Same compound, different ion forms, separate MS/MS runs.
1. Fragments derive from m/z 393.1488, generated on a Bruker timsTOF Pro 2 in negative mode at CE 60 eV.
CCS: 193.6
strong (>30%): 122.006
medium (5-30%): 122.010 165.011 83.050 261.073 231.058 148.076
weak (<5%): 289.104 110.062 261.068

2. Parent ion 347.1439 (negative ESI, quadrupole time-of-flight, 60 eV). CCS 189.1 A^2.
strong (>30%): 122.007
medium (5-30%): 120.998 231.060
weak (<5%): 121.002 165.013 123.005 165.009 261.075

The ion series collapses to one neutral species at 348.1506 from 393.1488 as [M+HCOO]-; 348.1512 from 347.1439 as [M-H]-.
Which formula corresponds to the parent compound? C18H24N2O3S. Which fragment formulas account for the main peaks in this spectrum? from the [M+HCOO]- precursor, 289.104 C15H17N2O2S-, 165.011 C7H5N2OS-, 148.076 C9H10NO-, 122.006 C6H4NS-, 83.050 C5H7O-. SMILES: O=C(NC(C1CCOCC1)C1(CO)CCC1)c1cc2sccc2[nH]1.
